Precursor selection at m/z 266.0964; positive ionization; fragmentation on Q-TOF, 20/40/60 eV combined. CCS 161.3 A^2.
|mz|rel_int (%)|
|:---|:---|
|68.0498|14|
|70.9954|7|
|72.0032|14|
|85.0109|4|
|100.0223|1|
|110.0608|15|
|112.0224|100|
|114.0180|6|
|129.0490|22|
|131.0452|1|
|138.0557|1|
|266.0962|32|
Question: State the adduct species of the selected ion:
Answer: [M+H]+
Question: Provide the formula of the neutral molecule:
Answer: C12H15N3O2S
Question: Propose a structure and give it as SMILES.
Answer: n1c(C)csc1CNC(=O)Cc1c(C)noc1C
Question: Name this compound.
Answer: 2-(3,5-dimethyl-1,2-oxazol-4-yl)-N-[(4-methyl-1,3-thiazol-2-yl)methyl]acetamide
